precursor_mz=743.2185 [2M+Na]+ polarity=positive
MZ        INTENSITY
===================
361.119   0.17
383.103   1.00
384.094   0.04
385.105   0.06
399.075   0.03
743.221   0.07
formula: C18H20N2O4S
instrument: Bruker timsTOF Pro 2
collision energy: 20 eV
ccs: 264.3
